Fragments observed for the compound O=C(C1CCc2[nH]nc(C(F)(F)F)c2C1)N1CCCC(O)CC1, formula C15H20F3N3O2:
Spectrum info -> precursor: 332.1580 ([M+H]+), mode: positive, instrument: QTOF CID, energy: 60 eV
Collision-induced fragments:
mz:77.039 ab:6, mz:81.070 ab:4, mz:91.055 ab:11, mz:98.096 ab:8, mz:101.039 ab:5, mz:119.060 ab:8, mz:120.069 ab:9, mz:142.050 ab:3, mz:143.044 ab:6, mz:147.057 ab:7, mz:149.031 ab:6, mz:149.051 ab:6, mz:169.058 ab:100, mz:189.063 ab:25, mz:189.069 ab:4
CCS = 171.5
